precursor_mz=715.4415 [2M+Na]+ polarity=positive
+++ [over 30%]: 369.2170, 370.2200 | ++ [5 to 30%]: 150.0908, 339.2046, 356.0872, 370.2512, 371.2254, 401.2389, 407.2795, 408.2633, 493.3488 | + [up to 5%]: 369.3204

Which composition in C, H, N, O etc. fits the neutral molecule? C20H30N2O3. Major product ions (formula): 339.2046 C19H28N2NaO2+, 150.0908 C9H12NO+. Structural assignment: c1cccc(C(NC(=O)NCC2(O)CCOCC2)C2CCCCC2)c1. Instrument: Bruker timsTOF Pro 2. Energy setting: stepped 20/40/60 eV. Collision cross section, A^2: 277.6.
